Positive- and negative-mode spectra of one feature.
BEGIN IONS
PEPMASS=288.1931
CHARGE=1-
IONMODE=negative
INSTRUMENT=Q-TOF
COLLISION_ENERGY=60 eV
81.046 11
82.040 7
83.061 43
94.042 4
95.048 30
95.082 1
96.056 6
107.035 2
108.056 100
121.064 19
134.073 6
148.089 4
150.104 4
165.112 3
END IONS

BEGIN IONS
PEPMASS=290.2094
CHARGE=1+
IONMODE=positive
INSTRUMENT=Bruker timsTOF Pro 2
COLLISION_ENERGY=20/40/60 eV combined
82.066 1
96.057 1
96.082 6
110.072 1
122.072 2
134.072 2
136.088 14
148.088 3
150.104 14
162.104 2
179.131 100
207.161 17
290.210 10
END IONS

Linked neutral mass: 289.2004 from 288.1931 as [M-H]-, 289.2021 from 290.2094 as [M+H]+
Formula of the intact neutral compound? C14H23N7
What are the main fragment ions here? from the [M+H]+ precursor, 207.161 C11H19N4+; 179.131 C9H15N4+; 150.104 C8H12N3+; 136.088 C7H10N3+; 96.082 C6H10N+
Resolved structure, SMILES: CCCn1ncnc1CN1CCCCC1c1n[nH]c(C)n1
Chemical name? 2-(5-methyl-1H-1,2,4-triazol-3-yl)-1-[(1-propyl-1H-1,2,4-triazol-5-yl)methyl]piperidine
